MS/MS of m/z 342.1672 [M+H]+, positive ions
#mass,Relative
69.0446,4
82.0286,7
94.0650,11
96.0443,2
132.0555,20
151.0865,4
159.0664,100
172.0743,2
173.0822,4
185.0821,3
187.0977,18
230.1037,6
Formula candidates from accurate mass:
C16H19N7O2 (-0.3 ppm), C16H27N3OS2 (+1.1 ppm), C14H28ClNO6 (-1.7 ppm), C11H22F3N7S (-3.0 ppm); 22 CHNOPSFCl formulas within 5 ppm
Predicted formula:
C16H19N7O2
From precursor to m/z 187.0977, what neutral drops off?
C6H9N3O2
Structural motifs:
pyrrolidine, pyrimidine
Structure, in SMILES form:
c1ccc2c(NC3CCN(c4cc(=O)n(C)c(=O)n4C)C3)ncnn12
Instrument:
Orbitrap ID-X
CE:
NCE 60%
